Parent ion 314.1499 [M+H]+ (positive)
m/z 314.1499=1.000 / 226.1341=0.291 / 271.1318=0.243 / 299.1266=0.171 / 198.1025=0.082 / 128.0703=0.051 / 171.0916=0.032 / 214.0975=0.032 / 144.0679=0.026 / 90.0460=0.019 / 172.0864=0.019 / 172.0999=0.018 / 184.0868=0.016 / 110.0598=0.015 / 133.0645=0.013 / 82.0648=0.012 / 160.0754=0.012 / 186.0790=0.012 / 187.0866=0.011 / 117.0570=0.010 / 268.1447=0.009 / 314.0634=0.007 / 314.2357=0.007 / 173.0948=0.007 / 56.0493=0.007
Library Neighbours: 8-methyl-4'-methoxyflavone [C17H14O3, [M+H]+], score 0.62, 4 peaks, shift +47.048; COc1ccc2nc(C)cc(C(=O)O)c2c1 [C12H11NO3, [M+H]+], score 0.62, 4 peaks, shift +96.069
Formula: C17H19N3O3
Rdbe: 10
Groups: carboxylic acid; methoxy; benzene ring; piperidine; pyrimidine
Smiles: COc1ccc(-c2cc(N3CCCC(C(=O)O)C3)ncn2)cc1
Instrument: Orbitrap ID-X
Collision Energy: NCE 20/60/75 merged
